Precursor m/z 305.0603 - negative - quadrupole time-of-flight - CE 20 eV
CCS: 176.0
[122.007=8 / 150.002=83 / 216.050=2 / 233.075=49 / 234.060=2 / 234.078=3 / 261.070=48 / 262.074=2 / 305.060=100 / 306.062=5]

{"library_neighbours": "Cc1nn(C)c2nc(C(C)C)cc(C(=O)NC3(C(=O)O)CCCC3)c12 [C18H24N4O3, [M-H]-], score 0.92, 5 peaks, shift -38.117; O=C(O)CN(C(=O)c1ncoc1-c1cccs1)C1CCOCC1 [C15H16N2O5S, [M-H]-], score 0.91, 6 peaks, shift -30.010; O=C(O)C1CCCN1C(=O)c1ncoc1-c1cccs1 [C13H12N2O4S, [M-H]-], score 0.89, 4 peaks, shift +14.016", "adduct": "[M-H]-", "candidate_formulas": "C12H8F2N6O2 (-0.3 ppm), C14H14N2O4S (+0.5 ppm), C8H20Cl2N4O2S (-2.7 ppm), C15H10N6S (-3.9 ppm), C12H13F3N2O2S (+8.5 ppm); 72 CHNOPSFCl formulas within 10 ppm", "formula": "C14H14N2O4S", "groups": "carboxylic acid; amide; thiophene", "smiles": "O=C(NC1(C(=O)O)CCCC1)c1ncoc1-c1cccs1", "name": "1-[5-(thiophen-2-yl)-1,3-oxazole-4-amido]cyclopentane-1-carboxylic acid"}
